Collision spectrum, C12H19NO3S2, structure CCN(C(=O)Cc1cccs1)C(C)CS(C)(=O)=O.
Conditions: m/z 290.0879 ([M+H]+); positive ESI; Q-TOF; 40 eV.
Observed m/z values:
97.011 100 C5H5S+
166.090 12 C6H16NO2S+
72.081 12 C4H10N+
86.097 8 C5H12N+
95.017 4 C2H7O2S+
210.095 4 C11H16NOS+
Collision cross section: 159.8
